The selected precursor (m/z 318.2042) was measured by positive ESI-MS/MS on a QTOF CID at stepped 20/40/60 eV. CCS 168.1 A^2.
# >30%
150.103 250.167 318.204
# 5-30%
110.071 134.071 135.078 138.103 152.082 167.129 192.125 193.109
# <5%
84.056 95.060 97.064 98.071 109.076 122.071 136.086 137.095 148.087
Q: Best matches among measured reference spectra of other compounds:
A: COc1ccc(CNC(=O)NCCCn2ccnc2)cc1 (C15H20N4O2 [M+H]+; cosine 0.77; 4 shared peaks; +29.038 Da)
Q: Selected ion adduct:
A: [M+H]+
Q: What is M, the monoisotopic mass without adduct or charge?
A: 317.1964
Q: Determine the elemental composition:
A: C15H23N7O
Q: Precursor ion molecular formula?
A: C15H24N7O+
Q: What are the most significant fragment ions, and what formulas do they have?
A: 250.167 C12H20N5O+, 193.109 C9H13N4O+, 192.125 C9H14N5+, 167.129 C8H15N4+, 150.103 C8H12N3+
Q: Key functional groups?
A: urea; piperidine; imidazole
Q: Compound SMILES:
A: CC(Cn1ccnc1)NC(=O)N1CCCC(c2nncn2C)C1
